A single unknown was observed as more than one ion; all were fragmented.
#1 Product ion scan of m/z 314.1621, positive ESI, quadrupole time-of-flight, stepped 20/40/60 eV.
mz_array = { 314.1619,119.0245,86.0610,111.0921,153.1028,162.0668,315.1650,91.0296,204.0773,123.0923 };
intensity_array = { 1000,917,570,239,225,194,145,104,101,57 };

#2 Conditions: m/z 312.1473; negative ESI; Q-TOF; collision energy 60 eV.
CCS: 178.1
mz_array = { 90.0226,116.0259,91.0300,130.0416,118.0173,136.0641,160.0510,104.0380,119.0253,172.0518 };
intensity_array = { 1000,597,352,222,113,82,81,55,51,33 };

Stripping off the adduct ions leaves 313.1548 from 314.1621 as [M+H]+; 313.1546 from 312.1473 as [M-H]-.
Write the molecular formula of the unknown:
C16H19N5O2
Fragment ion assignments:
from the [M-H]- precursor, 160.0510 C8H6N3O-; 130.0416 C7H4N3-; 116.0259 C6H2N3-; 91.0300 C5H3N2-; 90.0226 C5H2N2-
Connectivity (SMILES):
Cc1nn(C)c(C)c1C1COCCN1C(=O)c1c[nH]c(C#N)c1
